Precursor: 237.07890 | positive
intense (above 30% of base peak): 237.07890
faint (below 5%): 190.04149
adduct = [M+H]+
candidate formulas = C12H13ClN2O (-0.1 ppm), C5H12F4N4S (-1.1 ppm), C10H9FN4O2 (+2.8 ppm); 9 CHNOPSFCl formulas within 5 ppm
formula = C12H13ClN2O
rdbe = 7
smiles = N1CCC2(CC1)C(=O)Nc1cc(Cl)ccc12
instrument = Orbitrap ID-X
collision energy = 20% (normalized)
